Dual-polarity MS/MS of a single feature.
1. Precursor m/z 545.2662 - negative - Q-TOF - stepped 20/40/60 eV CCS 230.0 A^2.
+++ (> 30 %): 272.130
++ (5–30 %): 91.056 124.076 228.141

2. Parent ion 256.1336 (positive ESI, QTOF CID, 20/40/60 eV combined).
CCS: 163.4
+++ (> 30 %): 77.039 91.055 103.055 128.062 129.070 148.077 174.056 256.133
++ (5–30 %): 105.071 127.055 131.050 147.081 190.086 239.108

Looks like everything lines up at 273.1367 from 545.2662 as [2M-H]-, 273.1369 from 256.1336 as [M+H-H2O]+ neutral.
1. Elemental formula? C16H19NO3
2. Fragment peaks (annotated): from the [2M-H]- precursor, 272.130 C16H18NO3-; 228.141 C15H18NO-; 124.076 C7H10NO-; 91.056 C7H7-
3. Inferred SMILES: O=C(O)c1cccc(CCNC(=O)C2CC2C2CC2)c1
